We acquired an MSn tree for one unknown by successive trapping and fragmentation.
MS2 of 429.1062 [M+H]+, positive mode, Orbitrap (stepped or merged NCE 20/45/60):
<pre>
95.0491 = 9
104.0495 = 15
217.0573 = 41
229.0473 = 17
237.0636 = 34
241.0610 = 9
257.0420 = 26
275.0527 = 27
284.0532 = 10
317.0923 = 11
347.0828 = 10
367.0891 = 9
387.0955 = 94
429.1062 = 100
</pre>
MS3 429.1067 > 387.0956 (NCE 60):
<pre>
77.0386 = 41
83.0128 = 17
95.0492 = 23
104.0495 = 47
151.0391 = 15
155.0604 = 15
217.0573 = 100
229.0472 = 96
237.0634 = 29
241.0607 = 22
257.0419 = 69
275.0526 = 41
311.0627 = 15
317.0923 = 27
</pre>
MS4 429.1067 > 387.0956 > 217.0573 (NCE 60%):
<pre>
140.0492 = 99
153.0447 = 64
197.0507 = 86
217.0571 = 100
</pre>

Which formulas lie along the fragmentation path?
C22H16F3N2O4+ -(C2H2O)-> C20H14F3N2O3+
Which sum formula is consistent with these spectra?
C22H15F3N2O4
Q: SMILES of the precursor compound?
CC(=O)Oc1ccc2c(=O)c(-c3cnn(-c4ccccc4)c3)c(C(F)(F)F)oc2c1C
